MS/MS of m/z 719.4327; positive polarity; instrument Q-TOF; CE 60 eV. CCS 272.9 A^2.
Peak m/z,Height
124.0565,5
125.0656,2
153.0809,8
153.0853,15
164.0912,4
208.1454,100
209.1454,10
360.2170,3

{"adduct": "[2M+H]+", "formula": "C19H26FN5O", "fragments": "153.0809 C8H10FN2+", "groups": "lactam; secondary amine; pyridine; pyrazole; aryl fluoride", "smiles": "CCN1C(=O)CCC(CNC(C)c2cncc(F)c2)C1c1cnn(C)c1"}
